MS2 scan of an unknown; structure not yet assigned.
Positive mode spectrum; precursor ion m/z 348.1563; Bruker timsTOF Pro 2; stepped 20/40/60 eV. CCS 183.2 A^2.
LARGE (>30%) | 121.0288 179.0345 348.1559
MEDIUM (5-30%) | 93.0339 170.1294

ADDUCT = [M+H]+
FORMULA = C17H21N3O5
GROUPS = carboxylic acid, amide, urea, benzene ring, piperidine
SMILES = O=C(O)COc1ccc(C(=O)N2CCCC(N3CCNC3=O)C2)cc1
